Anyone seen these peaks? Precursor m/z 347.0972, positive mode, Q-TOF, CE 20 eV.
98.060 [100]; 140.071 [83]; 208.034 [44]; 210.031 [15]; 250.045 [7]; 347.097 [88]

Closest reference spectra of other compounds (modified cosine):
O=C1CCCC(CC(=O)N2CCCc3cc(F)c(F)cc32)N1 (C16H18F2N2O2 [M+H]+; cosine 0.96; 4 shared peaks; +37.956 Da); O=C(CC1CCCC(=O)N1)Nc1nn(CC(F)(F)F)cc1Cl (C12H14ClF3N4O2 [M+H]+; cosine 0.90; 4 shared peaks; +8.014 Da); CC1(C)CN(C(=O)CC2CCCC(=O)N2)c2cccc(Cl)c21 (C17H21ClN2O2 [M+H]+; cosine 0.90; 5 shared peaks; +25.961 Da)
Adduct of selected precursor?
[M+H]+
Formulas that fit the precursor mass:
C10H23ClN4O3S2 (-0.3 ppm), C15H17ClF2N2O3 (+1.0 ppm), C9H17F6N2O3P (+5.3 ppm); 99 CHNOPSFCl formulas within 10 ppm
Formula:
C15H17ClF2N2O3
Structure, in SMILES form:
C(=O)(CC1CCCC(=O)N1)Nc1cccc(Cl)c1OCC(F)F
